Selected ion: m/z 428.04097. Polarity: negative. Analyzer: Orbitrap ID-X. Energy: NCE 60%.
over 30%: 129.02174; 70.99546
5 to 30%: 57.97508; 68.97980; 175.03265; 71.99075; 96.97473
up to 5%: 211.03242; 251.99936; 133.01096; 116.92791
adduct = [M-H]-
neutral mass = 429.0485
formula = C19H16ClN5OS2
fragments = 68.97980 C3HS-
name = 2-[2-(4-chloro-3,5-dimethyl-1H-pyrazol-1-yl)-1,3-thiazol-4-yl]-N-(4-phenyl-1,3-thiazol-2-yl)acetamide
smiles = c1(NC(=O)Cc2csc(-n3nc(C)c(Cl)c3C)n2)nc(-c2ccccc2)cs1
